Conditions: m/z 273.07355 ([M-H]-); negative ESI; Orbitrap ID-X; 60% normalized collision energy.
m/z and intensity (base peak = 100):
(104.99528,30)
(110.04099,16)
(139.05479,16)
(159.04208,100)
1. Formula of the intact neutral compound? C13H13F3O3
2. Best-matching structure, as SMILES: O=C(O)C1(Cc2ccc(C(F)(F)F)cc2)CCOC1
